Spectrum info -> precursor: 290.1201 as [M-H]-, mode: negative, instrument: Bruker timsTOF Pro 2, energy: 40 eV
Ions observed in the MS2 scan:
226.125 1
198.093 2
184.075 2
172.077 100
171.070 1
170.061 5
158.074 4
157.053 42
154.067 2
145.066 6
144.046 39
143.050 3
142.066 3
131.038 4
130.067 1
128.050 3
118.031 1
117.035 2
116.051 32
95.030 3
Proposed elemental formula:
C16H18FNO3
Structure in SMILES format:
O=C(O)C1CCN(C(=O)C2(Cc3ccccc3F)CC2)C1
